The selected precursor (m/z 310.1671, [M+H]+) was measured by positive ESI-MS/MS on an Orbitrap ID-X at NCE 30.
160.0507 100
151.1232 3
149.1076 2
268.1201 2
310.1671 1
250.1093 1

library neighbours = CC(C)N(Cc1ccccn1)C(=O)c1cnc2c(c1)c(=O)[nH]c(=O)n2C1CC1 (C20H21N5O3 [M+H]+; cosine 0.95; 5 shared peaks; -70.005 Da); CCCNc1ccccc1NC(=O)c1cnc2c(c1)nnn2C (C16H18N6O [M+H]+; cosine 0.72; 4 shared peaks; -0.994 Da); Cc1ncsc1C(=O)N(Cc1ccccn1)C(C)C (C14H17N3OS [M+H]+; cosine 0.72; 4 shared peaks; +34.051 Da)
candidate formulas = C15H24N3O2P (-2.6 ppm), C17H19N5O (+2.8 ppm), C9H20F5N5O (+3.3 ppm); 12 CHNOPSFCl formulas within 5 ppm
formula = C17H19N5O
precursor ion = C17H20N5O+
smiles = Cc1[nH]nc2ncc(C(=O)N(Cc3ccccn3)C(C)C)cc12
